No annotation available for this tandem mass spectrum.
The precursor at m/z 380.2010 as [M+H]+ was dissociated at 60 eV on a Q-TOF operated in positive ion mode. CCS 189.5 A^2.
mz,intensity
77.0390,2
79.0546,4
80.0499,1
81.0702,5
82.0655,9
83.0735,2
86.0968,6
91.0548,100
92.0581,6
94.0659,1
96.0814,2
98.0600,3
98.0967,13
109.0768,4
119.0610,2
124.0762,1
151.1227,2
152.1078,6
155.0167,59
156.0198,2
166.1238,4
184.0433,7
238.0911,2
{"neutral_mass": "379.1930", "precursor_ion": "C19H30N3O3S+", "fragments": "155.0167 C7H7O2S+, 98.0967 C6H12N+, 91.0548 C7H7+", "formula": "C19H29N3O3S", "rdbe": "7", "groups": "amide; secondary amine; sulfonamide; benzene ring; piperidine; pyrrolidine", "smiles": "CC1(C)NCCC1NC(=O)C1CCN(S(=O)(=O)c2ccc(C)cc2)CC1"}
